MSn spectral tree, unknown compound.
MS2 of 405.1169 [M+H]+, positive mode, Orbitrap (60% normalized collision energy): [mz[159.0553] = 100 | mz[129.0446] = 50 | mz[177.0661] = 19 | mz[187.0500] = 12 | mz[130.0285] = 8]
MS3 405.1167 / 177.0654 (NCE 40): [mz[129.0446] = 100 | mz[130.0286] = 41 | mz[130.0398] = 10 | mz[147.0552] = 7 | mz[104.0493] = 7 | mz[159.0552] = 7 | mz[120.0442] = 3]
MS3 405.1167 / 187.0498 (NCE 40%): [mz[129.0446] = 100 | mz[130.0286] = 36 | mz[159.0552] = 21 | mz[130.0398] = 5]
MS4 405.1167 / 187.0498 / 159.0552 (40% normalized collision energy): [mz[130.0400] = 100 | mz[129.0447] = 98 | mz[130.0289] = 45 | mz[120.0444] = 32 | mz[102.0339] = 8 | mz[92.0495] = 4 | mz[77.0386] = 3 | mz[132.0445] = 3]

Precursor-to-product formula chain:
C19H16F3N4O3+, minus C10H7F3N2O gives C9H9N2O2+
C19H16F3N4O3+, minus C9H9F3N2O gives C10H7N2O2+, minus CO gives C9H7N2O+
Neutral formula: C19H15F3N4O3
2D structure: O=C(Cn1cnc2ccccc2c1=O)N1CC(Oc2ccnc(C(F)(F)F)c2)C1
